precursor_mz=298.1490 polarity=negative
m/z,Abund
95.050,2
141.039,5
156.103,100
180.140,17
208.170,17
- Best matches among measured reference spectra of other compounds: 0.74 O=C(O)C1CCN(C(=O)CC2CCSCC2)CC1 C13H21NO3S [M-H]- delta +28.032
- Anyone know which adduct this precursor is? [M-H]-
- What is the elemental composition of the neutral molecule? C15H25NO3S
- What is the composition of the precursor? C15H24NO3S-
- Fragment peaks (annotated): 208.170 C13H22NO-; 180.140 C11H18NO-; 156.103 C8H14NO2-
- RDBE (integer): 4
- Name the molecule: 3-{1-[2-(thian-4-yl)acetyl]piperidin-3-yl}propanoic acid
- Structure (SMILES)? O=C(O)CCC1CCCN(C(=O)CC2CCSCC2)C1
- MS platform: Bruker timsTOF Pro 2
- CE: 40 eV
- CCS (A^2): 170.1
